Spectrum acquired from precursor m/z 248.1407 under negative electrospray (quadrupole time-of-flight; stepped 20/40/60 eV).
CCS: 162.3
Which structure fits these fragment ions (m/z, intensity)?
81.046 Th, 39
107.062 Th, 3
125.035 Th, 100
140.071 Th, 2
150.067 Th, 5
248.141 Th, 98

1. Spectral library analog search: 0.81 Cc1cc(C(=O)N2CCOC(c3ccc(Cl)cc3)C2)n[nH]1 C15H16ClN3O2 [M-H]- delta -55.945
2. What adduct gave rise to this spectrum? [M-H]-
3. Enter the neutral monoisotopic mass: 249.1477
4. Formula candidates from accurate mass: C13H19N3O2 (+1.0 ppm), C10H20FN3O3 (-3.6 ppm), C8H20ClN7 (+4.4 ppm), C11H24NO3P (-5.6 ppm), C12H24ClNO2 (-6.3 ppm)
5. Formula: C13H19N3O2
6. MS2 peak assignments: 150.067 C7H8N3O-, 81.046 C4H5N2-
7. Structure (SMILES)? C12CCCCC1OCCN2C(=O)c1cc(C)n[nH]1
